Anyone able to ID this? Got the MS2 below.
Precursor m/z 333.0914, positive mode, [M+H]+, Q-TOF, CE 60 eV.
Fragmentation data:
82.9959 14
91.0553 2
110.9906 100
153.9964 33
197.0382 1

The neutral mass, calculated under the [M+H]+ assumption, is 333.0914 - 1.0073 = 332.0841 Da.
Formula: C16H16N2O4S, +3.1 ppm, RDBE 10 (one of 90 candidates at 10 ppm).
Here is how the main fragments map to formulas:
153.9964 C6H4NO2S+, loss of C10H13NO2
110.9906 C5H3OS+, loss of C11H14N2O3
82.9959 C4H3S+, loss of C12H14N2O4
Product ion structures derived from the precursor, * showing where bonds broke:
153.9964 *C(=O)c1ccc(C(N)=O)s1
82.9959 *c1ccc(*)s1
Best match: 5-[5-(hydroxymethyl)-2,3,4,5-tetrahydro-1,4-benzoxazepine-4-carbonyl]thiophene-2-carboxamide (C16H16N2O4S), SMILES NC(=O)c1ccc(C(=O)N2CCOc3ccccc3C2CO)s1
